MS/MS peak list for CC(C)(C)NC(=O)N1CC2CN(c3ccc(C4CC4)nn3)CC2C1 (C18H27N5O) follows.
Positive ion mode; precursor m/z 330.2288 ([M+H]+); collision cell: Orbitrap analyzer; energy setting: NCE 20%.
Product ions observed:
strong (>30%): 330.2295
medium (5-30%): 136.0754 231.1607 274.1668
weak (<5%): 133.0645 173.1072 243.1123 257.1397
